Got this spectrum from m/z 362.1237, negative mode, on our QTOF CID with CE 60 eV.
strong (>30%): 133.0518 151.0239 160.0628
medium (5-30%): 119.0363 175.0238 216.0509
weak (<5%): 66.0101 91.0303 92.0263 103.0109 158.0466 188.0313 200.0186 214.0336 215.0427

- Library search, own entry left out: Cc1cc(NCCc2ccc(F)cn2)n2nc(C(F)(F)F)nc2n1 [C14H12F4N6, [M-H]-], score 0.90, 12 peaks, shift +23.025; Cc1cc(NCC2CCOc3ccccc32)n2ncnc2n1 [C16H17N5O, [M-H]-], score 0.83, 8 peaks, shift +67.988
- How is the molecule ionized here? [M-H]-
- What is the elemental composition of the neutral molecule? C17H16F3N5O
- Top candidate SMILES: Cc1cc(NCC2CCOc3ccccc32)n2nc(C(F)(F)F)nc2n1
